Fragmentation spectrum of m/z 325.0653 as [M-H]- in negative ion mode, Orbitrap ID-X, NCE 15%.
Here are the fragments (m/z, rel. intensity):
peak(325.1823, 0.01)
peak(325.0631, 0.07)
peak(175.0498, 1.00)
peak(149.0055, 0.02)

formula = C17H14N2O3S
smiles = c1cccc2nc(NCC(O)c3ccc(-c4ccco4)s3)oc12
